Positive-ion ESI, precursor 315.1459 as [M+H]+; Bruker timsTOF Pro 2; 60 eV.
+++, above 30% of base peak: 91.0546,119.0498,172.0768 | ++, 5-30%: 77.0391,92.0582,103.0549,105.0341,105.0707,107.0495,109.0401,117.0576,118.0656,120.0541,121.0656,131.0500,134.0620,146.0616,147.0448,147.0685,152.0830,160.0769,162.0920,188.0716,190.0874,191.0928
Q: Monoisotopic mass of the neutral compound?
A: 314.1379
Q: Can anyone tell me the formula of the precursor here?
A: C16H19N4O3+
Q: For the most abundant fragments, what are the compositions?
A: 190.0874 C11H12NO2+; 188.0716 C11H10NO2+; 172.0768 C11H10NO+; 160.0769 C10H10NO+; 119.0498 C8H7O+; 105.0341 C7H5O+; 91.0546 C7H7+; 77.0391 C6H5+
Q: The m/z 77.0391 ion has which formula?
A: C6H5+
Q: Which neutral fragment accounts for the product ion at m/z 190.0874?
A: C5H7N3O
Q: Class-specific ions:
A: 91.0546 = benzyl/tropylium; 77.0391 = phenyl
Q: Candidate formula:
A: C16H18N4O3
Q: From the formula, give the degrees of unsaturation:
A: 10
Q: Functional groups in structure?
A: lactam; methoxy; aniline nitrogen; benzene ring; pyrimidine
Q: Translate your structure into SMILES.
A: COc1ccnc(NCCN2Cc3ccccc3OCC2=O)n1
